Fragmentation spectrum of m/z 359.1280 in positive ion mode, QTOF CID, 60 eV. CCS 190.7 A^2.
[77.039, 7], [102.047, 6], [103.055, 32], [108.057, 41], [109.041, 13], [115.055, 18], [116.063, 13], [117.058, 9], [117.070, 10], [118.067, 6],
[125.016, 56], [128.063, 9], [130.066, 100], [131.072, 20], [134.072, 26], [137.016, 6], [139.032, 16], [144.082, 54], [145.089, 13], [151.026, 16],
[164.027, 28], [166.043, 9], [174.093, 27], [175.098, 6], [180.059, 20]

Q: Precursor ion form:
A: [M+H]+
Q: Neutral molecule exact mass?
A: 358.1197
Q: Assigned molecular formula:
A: C18H19ClN4O2
Q: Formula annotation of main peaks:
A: 180.059 C10H11ClN+, 174.093 C11H12NO+, 164.027 C9H7ClN+, 144.082 C10H10N+, 130.066 C9H8N+, 125.016 C7H6Cl+, 115.055 C9H7+, 103.055 C8H7+
Q: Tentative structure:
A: Cn1cc(-c2cc(CN3CCOC(c4ccccc4Cl)C3)on2)cn1
